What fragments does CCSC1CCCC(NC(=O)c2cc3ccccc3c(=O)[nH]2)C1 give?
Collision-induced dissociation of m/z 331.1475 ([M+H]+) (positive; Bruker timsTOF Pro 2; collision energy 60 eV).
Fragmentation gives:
strong (>30%): 89.0393 144.0453 [C9H6NO+]
medium (5-30%): 79.0548 [C6H7+] 81.0705 [C6H9+] 117.0344 162.0562
weak (<5%): 145.0778 153.0454 [C10H5N2+]
CCS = 185.4
